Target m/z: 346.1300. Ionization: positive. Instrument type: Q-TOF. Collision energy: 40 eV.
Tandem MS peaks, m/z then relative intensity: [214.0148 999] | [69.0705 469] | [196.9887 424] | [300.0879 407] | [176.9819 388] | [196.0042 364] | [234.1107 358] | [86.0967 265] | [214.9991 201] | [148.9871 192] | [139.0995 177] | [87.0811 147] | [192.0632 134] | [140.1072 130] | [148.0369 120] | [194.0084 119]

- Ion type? [M+H]+
- Anyone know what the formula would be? C13H22F3NO4S
- Which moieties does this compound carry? amide, trifluoromethyl
- Predicted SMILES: CCOCC(NC(=O)C1CS(=O)(=O)CC1C(F)(F)F)C(C)C
